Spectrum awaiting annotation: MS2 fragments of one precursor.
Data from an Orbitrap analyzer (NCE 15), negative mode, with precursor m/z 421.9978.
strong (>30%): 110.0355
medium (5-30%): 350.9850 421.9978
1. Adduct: [M-H]-
2. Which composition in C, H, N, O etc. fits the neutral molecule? C17H12Cl3N5O2
3. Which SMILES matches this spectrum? c1cc(Cl)ccc1C(=O)c1c(Cl)cc(Cn2nnc(C(N)=O)c2N)cc1Cl
4. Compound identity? Carboxyamidotriazole
